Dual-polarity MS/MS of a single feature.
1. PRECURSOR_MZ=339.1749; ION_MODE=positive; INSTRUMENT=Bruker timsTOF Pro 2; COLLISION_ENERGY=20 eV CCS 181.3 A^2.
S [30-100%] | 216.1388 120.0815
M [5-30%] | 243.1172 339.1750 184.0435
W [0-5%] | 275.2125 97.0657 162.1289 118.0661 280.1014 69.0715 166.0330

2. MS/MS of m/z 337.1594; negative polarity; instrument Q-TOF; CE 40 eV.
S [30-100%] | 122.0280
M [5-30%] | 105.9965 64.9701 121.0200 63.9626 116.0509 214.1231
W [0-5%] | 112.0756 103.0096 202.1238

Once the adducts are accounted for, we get 338.1676 from 339.1749 as [M+H]+; 338.1667 from 337.1594 as [M-H]-.
Based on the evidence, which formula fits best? C17H26N2O3S. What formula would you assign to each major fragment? from the [M-H]- precursor, 122.0280 C3H8NO2S-; 121.0200 C3H7NO2S-; 105.9965 C2H4NO2S-; 64.9701 HO2S-; 63.9626 O2S-. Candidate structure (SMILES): CC(C)NS(=O)(=O)Cc1ccccc1CNC(=O)C1CCCC1.
